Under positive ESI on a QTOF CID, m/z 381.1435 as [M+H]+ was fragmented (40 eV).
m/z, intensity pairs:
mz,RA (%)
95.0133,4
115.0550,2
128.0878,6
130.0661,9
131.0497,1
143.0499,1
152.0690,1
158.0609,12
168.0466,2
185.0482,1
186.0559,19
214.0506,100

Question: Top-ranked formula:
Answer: C19H19F3N2O3
Question: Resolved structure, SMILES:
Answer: CC1(C)C(C(F)(F)F)CCN1C(=O)c1cccc(NC(=O)c2ccco2)c1
Question: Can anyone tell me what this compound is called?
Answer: N-{3-[2,2-dimethyl-3-(trifluoromethyl)pyrrolidine-1-carbonyl]phenyl}furan-2-carboxamide
